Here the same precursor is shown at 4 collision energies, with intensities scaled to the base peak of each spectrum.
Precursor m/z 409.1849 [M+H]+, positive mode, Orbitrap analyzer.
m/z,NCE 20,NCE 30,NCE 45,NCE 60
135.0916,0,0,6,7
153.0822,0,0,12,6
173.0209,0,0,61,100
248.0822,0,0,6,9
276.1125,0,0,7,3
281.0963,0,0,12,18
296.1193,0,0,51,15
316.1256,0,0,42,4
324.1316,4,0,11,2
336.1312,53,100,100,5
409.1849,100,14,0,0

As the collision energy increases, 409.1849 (C20H24F3N4O2+) gives way to 173.0209 (C8H4F3O+) as the dominant ion.
FRAGMENTS	324.1316 C16H17F3N3O+; 316.1256 C17H16F2N3O+; 296.1193 C17H15FN3O+; 173.0209 C8H4F3O+
FORMULA	C20H23F3N4O2
SMILES	CCC(=O)NCc1nc2c(n1CC)CN(C(=O)c1ccccc1C(F)(F)F)CC2
